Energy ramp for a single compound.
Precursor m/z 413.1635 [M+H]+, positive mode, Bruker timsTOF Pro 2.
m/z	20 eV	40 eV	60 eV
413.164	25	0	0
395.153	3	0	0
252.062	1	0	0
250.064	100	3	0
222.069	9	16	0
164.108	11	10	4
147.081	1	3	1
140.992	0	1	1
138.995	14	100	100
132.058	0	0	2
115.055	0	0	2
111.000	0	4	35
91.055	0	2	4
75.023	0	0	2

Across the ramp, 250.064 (C13H13ClNO2+) is the base peak at the low end and 138.995 (C7H4ClO+) at the high end.
What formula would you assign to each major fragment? 250.064 C13H13ClNO2+, 222.069 C12H13ClNO+, 164.108 C10H14NO+, 138.995 C7H4ClO+, 111.000 C6H4Cl+
Candidate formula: C23H25ClN2O3
Connectivity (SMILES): COc1cccc(C2(NC(=O)C3CCCN(C(=O)c4ccc(Cl)cc4)C3)CC2)c1
